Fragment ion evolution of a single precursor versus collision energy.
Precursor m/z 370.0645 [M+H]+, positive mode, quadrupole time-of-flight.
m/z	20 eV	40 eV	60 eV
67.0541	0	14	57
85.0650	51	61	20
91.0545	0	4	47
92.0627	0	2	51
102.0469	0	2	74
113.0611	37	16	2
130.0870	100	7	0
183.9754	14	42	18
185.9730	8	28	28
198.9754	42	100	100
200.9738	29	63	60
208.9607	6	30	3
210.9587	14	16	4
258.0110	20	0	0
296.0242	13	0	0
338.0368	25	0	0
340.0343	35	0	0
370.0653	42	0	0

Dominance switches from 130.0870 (C6H12NO2+) to 198.9754 (C8H8BrO+) across the collision energy range.
Fragments: 338.0368 C15H17BrNO3+, 258.0110 C10H13BrNO2+, 208.9607 C9H6BrO+, 198.9754 C8H8BrO+, 183.9754 C7H7BrN+, 130.0870 C6H12NO2+, 113.0611 C6H9O2+, 91.0545 C7H7+
Formula: C16H20BrNO4
Smiles: COC(=O)CC(NC(=O)C1CCOCC1)c1cccc(Br)c1
